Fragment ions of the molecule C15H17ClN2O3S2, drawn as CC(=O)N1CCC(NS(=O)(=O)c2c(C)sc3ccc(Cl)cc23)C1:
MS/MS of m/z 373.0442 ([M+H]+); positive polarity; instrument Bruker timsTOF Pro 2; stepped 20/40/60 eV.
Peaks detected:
Low, <5%: 102.047 / 137.016 / 167.980 / 228.955 [C9H6ClOS2+]. Mid, 5-30%: 125.016 [C7H6Cl+] / 133.011 [C8H5S+] / 134.019 / 142.972 / 145.011 [C9H5S+] / 146.019 [C9H6S+] / 149.039 / 168.988 [C8H6ClS+] / 191.049 / 331.035 [C13H16ClN2O2S2+]. High, >30%: 180.988 [C9H6ClS+] / 196.983 / 244.950 [C9H6ClO2S2+] / 373.045 [C15H18ClN2O3S2+].
Ion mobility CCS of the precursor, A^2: 179.3
